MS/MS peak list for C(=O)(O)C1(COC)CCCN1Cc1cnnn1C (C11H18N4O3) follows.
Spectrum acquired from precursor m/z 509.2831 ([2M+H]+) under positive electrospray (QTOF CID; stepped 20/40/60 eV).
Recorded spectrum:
96.082;4 C6H10N+
114.092;9 C6H12NO+
144.103;4 C7H14NO2+
172.097;27 C8H14NO3+
255.146;100 C11H19N4O3+
Collision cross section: 211.2
